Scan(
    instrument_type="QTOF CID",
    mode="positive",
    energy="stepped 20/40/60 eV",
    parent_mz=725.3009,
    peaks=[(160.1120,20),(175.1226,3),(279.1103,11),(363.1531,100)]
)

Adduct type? [2M+H]+. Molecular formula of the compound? C17H17F3N6. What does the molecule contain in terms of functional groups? tertiary amine; benzene ring; pyrrolidine; pyrimidine; trifluoromethyl. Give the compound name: 1-methyl-2-phenyl-N-[5-(trifluoromethyl)-[1,2,4]triazolo[1,5-a]pyrimidin-7-yl]pyrrolidin-3-amine. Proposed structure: CN1CCC(Nc2cc(C(F)(F)F)nc3ncnn23)C1c1ccccc1.
